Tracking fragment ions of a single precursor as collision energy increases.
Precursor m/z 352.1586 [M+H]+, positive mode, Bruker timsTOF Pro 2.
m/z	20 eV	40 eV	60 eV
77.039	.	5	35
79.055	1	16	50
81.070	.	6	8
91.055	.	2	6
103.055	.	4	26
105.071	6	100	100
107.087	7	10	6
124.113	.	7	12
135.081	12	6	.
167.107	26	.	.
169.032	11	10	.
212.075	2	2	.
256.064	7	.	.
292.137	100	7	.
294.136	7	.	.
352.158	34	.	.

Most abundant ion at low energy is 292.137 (C16H22NO2S+); at high energy it is 105.071 (C8H9+).
- MS2 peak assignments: 292.137 C16H22NO2S+, 169.032 C8H9O2S+, 167.107 C10H15O2+, 135.081 C9H11O+, 124.113 C8H14N+, 105.071 C8H9+, 103.055 C8H7+, 79.055 C6H7+
- Molecular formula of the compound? C18H25NO4S
- Structure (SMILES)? C(=O)(OC)C1CC2CCCCC2N1S(=O)(=O)c1cc(C)ccc1C
- Which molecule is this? methyl 1-(2,5-dimethylbenzenesulfonyl)-octahydro-1H-indole-2-carboxylate
